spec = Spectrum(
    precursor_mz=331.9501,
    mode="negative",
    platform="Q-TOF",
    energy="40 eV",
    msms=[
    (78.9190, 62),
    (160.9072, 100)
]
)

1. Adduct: [M-H]-
2. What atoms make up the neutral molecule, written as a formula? C13H8BrN3OS
3. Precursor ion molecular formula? C13H7BrN3OS-
4. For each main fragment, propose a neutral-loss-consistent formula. 160.9072 C4H2BrS-; 78.9190 Br-
5. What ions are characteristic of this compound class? 78.9190 = bromide
6. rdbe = 11
7. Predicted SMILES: O=C(Nc1ccc2nccnc2c1)c1sccc1Br
